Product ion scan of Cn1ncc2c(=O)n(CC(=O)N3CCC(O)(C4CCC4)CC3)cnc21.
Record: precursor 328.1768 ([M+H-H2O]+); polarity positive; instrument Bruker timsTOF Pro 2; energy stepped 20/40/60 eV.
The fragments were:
mz=77.0396 int=20
mz=133.0517 int=765
mz=134.0360 int=117
mz=136.0514 int=30
mz=138.1289 int=173
mz=163.0625 int=1000
mz=191.0574 int=687
CCS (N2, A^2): 184.3
